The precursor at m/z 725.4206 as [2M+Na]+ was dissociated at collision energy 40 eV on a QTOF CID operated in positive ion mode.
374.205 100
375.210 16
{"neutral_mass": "351.2158", "formula": "C18H29N3O4"}
